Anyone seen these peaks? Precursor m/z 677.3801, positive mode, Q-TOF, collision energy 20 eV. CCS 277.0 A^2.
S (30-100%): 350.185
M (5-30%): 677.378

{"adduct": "[2M+Na]+", "neutral_mass": "327.1947", "formula": "C19H25N3O2"}
